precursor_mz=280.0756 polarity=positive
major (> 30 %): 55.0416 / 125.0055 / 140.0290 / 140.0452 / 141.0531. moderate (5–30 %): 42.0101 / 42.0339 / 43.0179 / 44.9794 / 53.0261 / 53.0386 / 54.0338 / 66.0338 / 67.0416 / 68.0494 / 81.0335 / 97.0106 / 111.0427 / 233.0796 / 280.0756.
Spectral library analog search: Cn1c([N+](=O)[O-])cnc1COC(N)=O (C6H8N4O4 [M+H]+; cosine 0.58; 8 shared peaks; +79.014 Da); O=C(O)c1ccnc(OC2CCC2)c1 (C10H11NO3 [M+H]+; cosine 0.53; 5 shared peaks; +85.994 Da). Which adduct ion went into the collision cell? [M+H]+. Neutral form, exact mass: 279.0678. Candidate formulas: C10H7F2N7O (+1.1 ppm), C6H12F3N3O6 (+1.8 ppm), C12H13N3O3S (+2.0 ppm), C7H8F3N7O2 (-3.0 ppm), C17H10FNO2 (-4.4 ppm); 22 CHNOPSFCl formulas within 5 ppm. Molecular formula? C12H13N3O3S. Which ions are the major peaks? 141.0531 C5H7N3O2+; 140.0452 C5H6N3O2+; 140.0290 C7H8OS+; 125.0055 C6H5OS+; 111.0427 C4H5N3O+. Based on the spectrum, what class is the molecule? Imidazoles. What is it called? Fexinidazole. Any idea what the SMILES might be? CSc1ccc(OCc2ncc([N+](=O)[O-])n2C)cc1. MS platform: Orbitrap ID-X, MSn scans merged into one pseudo-MS2. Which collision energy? merged NCE 20/30/40/60.
